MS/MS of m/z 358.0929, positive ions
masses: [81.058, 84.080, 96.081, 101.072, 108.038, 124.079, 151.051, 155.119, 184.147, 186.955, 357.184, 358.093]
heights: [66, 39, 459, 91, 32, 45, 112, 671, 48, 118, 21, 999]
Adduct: [M+H]+
Formula: C15H21BrFN3O
Fragments: 186.955 C7H5BrF+; 155.119 C8H15N2O+; 96.081 C6H10N+
Groups: amide, secondary amine, tertiary amine, benzene ring, piperidine, aryl fluoride, aryl bromide
Smiles: CNC(=O)CN1CCC(NCc2ccc(Br)cc2F)CC1
Instrument: Bruker timsTOF Pro 2
Collision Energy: 20/40/60 eV combined
Ccs: 180.8
